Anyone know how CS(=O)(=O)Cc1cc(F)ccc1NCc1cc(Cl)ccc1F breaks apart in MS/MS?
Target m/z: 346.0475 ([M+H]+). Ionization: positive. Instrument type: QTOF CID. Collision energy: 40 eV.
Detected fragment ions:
109.046 = 125
124.056 = 178
135.049 = 25
136.057 = 281
143.007 = 723
211.080 = 58
214.060 = 27
230.078 = 130 "C14H10F2N+"
231.086 = 91
246.048 = 102 "C14H10ClFN+"
266.055 = 1000 "C14H11ClF2N+"
CCS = 172.0
